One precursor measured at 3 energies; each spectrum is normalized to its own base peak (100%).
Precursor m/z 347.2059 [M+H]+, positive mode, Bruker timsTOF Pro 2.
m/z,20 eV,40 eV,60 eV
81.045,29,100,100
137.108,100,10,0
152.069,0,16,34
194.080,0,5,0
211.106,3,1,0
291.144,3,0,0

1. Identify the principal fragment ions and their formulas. 152.069 C6H9F3N+, 81.045 C4H5N2+
2. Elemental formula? C16H25F3N4O
3. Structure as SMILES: n1cc(CNC2CCC(C(F)(F)F)N(C(C)=O)C2)cn1C(C)(C)C
4. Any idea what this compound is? 1-(5-{[(1-tert-butyl-1H-pyrazol-4-yl)methyl]amino}-2-(trifluoromethyl)piperidin-1-yl)ethan-1-one
